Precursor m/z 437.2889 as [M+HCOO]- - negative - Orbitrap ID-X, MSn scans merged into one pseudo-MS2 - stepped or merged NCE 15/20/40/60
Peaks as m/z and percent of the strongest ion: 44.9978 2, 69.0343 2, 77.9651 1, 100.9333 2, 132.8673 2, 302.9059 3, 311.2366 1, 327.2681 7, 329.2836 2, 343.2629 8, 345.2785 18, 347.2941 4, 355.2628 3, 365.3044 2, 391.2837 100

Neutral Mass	392.2927
Precursor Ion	C25H41O6-
Fragments	391.2837 C24H39O4-; 347.2941 C23H39O2-; 345.2785 C23H37O2-; 343.2629 C23H35O2-; 327.2681 C23H35O-
Neutral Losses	CH2O2 (formic acid from the adduct) to 391.2837
Formula	C24H40O4
Rdbe	5
Class	Steroids and steroid derivatives / Bile acids, alcohols and derivatives
Np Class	Terpenoids; Steroids; Cholane steroids
Groups	carboxylic acid, alcohol, steroid-type tetracycle
Name	Deoxycholic acid
Smiles	CC(CCC(=O)O)C1CCC2C3CCC4CC(O)CCC4(C)C3CC(O)C12C
